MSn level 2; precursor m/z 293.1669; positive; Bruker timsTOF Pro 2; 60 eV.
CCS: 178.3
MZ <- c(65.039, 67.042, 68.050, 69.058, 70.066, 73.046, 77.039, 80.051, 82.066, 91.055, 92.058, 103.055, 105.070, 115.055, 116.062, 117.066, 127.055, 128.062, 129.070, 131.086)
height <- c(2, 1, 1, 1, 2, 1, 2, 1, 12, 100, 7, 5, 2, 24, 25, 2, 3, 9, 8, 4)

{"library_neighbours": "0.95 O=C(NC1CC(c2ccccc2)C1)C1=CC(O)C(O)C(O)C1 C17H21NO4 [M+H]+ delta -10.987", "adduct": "[M+H]+", "candidate_formulas": "C13H22F2N2O3 (-0.8 ppm), C17H25O2P (+1.4 ppm), C16H21FN2O2 (+3.1 ppm); 15 CHNOPSFCl formulas within 10 ppm", "formula": "C16H21FN2O2", "diagnostic_ions": "77.039 = phenyl; 70.066 = pyrrolinium (proline/pyrrolidine immonium)", "smiles": "O=C(NC1CC(c2ccccc2)C1)N1CCC(F)(CO)C1"}
